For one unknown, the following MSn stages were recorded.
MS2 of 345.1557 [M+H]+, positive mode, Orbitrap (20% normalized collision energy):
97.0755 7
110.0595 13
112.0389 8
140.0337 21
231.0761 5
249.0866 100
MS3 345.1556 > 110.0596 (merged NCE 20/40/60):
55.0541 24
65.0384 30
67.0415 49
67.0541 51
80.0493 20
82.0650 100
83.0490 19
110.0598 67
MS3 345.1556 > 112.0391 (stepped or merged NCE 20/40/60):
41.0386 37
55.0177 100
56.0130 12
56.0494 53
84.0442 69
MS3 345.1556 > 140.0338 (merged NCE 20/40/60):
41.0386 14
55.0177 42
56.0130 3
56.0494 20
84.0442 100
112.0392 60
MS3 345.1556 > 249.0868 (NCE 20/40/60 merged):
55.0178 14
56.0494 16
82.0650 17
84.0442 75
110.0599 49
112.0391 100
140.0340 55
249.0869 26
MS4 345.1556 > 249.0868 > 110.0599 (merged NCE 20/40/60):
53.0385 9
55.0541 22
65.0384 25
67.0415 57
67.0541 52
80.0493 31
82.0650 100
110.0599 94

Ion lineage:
C17H21N4O4+ -(C11H13N3O3)-> C6H8NO+
C17H21N4O4+ -(C12H15N3O2)-> C5H6NO2+
C17H21N4O4+ -(C11H15N3O)-> C6H6NO3+
C17H21N4O4+ -(C5H8N2)-> C12H13N2O4+ -(C6H5NO3)-> C6H8NO+
Question: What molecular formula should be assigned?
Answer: C17H20N4O4
Question: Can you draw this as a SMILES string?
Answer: c1coc(C(CNC(=O)CN2C(=O)CCC2=O)n2nc(C)cc2C)c1
